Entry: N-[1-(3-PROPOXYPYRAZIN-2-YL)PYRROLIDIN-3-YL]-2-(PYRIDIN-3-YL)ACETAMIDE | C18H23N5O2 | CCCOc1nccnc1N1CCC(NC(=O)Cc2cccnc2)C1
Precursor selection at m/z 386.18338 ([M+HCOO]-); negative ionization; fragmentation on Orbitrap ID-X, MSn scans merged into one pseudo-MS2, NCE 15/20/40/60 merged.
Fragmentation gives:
high [above 30% of base peak]: m/z 44.99769 / 92.05041 [C6H6N-] / 340.17752 [C18H22N5O2-]
